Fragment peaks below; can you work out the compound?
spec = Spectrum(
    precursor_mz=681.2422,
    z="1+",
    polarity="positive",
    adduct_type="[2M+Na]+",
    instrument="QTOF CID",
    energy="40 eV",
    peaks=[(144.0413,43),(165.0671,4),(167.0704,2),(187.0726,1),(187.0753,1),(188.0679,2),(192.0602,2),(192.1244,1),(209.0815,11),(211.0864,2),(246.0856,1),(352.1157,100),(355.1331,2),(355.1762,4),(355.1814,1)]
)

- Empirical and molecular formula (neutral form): C18H19NO5
- What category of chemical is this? Benzene and substituted derivatives
- Elucidated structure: COc1ccc(C(CC(=O)O)NC(=O)c2ccccc2)cc1OC
